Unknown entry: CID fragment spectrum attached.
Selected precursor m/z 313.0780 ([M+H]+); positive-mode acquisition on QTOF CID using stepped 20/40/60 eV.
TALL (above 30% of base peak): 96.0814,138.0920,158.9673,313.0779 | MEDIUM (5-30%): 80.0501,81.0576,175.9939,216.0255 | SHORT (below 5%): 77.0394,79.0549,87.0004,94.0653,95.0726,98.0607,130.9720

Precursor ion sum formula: C14H18ClN2O2S+. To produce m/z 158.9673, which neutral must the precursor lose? C8H14N2O. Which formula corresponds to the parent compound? C14H17ClN2O2S. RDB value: 7. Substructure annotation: amide, thiophene, aryl chloride. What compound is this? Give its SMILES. Cc1csc(C(=O)NC(C)(C)c2c(C)noc2C)c1Cl.
